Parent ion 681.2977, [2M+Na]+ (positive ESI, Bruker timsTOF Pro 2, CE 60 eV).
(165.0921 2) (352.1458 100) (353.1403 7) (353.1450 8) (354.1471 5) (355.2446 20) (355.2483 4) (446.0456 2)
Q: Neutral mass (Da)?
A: 329.1540
Q: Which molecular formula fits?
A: C18H20FN3O2
Q: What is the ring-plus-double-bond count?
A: 10
